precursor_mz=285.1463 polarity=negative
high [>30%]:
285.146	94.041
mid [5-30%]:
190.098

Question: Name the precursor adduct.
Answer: [M-H]-
Question: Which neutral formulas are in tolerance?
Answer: C14H26N2S2 (-0.6 ppm), C19H20F2 (+0.9 ppm), C10H23FN2O6 (-1.5 ppm), C14H18N6O (-2.2 ppm), C13H22N2O5 (+2.5 ppm); 9 CHNOPSFCl formulas within 5 ppm
Question: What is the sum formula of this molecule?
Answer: C14H18N6O
Question: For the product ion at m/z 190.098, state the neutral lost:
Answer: C4H5N3
Question: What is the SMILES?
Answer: Cc1cc(=O)[nH]c(N2CCCC(Nc3cnccn3)C2)n1
Question: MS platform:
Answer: Orbitrap ID-X
Question: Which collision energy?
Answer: NCE 20%
